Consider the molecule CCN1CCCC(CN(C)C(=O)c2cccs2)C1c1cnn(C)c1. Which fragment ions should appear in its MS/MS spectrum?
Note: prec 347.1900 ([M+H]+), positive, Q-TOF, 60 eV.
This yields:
minor [<5%]: 82.9954 [C4H3S+]; 93.0580 [C6H7N+]; 106.0656 [C7H8N+]; 107.0707 | intermediate [5-30%]: 94.0659 [C6H8N+]; 108.0810 [C7H10N+]; 119.0613 [C7H7N2+]; 120.0683 [C7H8N2+]; 135.0923 [C8H11N2+] | dominant [>30%]: 95.0613 [C5H7N2+]; 110.9903 [C5H3OS+]
CCS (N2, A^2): 181.5
